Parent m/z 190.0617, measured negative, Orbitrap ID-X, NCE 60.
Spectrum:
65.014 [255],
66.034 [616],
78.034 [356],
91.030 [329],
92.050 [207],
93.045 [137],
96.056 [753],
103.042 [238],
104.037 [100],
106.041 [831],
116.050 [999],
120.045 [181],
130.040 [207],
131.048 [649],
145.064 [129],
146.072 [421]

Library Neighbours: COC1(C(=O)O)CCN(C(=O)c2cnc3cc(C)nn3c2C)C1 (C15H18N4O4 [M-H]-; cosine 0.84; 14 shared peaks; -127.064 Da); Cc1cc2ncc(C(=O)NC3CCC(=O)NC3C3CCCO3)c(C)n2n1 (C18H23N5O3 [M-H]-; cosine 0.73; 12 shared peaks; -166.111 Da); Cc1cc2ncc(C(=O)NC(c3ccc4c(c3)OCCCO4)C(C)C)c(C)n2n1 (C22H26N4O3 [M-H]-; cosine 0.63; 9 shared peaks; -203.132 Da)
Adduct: [M-H]-
Formula: C9H9N3O2
Precursor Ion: C9H8N3O2-
Fragments: 146.072 C8H8N3-, 145.064 C8H7N3-, 131.048 C7H5N3-, 130.040 C7H4N3-
Neutral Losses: CO2 (carbon dioxide) to 146.072
Smiles: Cc1cc2ncc(C(=O)O)c(C)n2n1
